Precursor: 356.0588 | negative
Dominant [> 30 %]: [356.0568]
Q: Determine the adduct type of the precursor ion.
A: [M+Cl]-
Q: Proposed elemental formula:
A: C13H15N5O3S
Q: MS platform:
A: Orbitrap ID-X
Q: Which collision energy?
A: stepped or merged NCE 15/20/60
